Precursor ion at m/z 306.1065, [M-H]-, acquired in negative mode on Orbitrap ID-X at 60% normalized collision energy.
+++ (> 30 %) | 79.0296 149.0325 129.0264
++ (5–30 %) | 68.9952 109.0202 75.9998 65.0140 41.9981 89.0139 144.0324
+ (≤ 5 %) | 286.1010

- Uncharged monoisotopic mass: 307.1144
- Determine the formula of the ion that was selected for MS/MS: C12H15F3N3O3-
- Assign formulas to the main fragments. 149.0325 C5H4F3N2-, 129.0264 C5H3F2N2-, 109.0202 C5H2FN2-, 79.0296 C4H3N2-, 68.9952 CF3-
- m/z 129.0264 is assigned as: C5H3F2N2-
- Precursor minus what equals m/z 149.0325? C7H11NO3
- Which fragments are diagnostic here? 41.9981 = cyanate
- Formula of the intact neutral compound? C12H16F3N3O3
- Rings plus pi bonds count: 5
- Which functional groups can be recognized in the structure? amide, alcohol, pyrazole, trifluoromethyl
- Tentative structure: Cc1c(C(=O)NC2(CCO)CCOC2)n[nH]c1C(F)(F)F
